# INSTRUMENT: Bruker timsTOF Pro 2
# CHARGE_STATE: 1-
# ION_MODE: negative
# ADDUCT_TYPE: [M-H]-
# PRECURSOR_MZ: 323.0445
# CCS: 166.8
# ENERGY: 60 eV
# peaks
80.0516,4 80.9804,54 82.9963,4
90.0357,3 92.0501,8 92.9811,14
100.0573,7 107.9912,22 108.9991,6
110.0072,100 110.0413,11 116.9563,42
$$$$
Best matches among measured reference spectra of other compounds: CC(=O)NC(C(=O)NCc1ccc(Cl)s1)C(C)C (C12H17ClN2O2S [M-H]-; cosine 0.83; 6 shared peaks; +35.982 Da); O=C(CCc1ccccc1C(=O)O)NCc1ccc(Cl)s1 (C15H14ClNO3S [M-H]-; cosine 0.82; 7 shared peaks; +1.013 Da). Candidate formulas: C14H19Cl2FOS (0.0 ppm), C8H16F3N2O4PS (-0.8 ppm), C12H15ClF2N2O2S (+2.1 ppm), C13H13F4O3P (-6.4 ppm), C10H9ClN8O3 (+9.8 ppm); 100 CHNOPSFCl formulas within 10 ppm. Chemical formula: C12H15ClF2N2O2S. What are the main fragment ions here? 110.0413 C6H5FN-; 110.0072 C5H4NS-; 107.9912 C5H2NS-; 100.0573 C5H7FN-; 82.9963 C4H3S-; 80.9804 C4HS-. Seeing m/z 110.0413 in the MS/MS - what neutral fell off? C6H9ClFNO2S. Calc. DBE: 5. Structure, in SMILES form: O=C(NCc1ccc(Cl)s1)N1CCC(F)(F)C(CO)C1.
